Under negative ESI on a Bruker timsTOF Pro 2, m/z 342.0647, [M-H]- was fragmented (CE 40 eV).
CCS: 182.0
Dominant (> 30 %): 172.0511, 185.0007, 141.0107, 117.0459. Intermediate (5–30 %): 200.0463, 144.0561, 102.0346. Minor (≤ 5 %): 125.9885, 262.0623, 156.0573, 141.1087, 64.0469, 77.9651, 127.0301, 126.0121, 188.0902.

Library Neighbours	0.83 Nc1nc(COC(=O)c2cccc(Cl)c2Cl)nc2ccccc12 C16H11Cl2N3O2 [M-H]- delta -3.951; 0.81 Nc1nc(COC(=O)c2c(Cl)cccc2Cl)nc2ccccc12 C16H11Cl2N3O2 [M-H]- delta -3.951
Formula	C17H14ClN3O3
Name	(4-aminoquinazolin-2-yl)methyl 2-chloro-4-methoxybenzoate
Smiles	COc1ccc(C(=O)OCc2nc(N)c3ccccc3n2)c(Cl)c1
